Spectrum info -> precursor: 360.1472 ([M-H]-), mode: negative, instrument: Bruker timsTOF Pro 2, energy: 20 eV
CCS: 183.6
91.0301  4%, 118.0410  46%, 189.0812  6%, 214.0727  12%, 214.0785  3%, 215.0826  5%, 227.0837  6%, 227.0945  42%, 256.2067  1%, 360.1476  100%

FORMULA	C20H19N5O2
SMILES	CC(NC(=O)CCc1ncc(-c2ccccc2)o1)c1nnc2ccccn12
